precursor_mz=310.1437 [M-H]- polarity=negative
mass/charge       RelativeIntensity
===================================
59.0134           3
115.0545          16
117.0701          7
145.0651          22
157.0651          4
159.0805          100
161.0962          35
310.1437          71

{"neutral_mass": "311.1521", "candidate_formulas": "C17H23F2NS (-3.1 ppm), C19H21NO3 (-3.8 ppm), C10H23FN5O3P (-4.1 ppm), C11H23ClFN5O2 (-4.7 ppm); 16 CHNOPSFCl formulas within 5 ppm", "formula": "C19H21NO3", "fragments": "161.0962 C11H13O-, 159.0805 C11H11O-, 157.0651 C11H9O-, 145.0651 C10H9O-, 117.0701 C9H9-, 115.0545 C9H7-", "smiles": "COc1cccc(NC(=O)C2(c3ccccc3)CCOCC2)c1", "instrument": "Orbitrap ID-X", "collision_energy": "NCE 30%"}
